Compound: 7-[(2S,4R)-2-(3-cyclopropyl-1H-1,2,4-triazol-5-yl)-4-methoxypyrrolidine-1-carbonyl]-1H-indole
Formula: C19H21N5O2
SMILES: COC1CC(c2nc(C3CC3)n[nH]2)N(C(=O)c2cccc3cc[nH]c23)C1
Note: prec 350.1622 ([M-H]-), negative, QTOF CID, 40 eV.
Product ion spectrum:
BEGIN PEAKS
114.035[0.09]
116.051[0.11]
134.072[0.02]
141.046[0.95]
146.073[0.18]
148.088[0.72]
158.073[0.05]
159.057[1.00]
175.099[0.09]
190.099[0.04]
207.126[0.04]
END PEAKS
CCS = 186.9
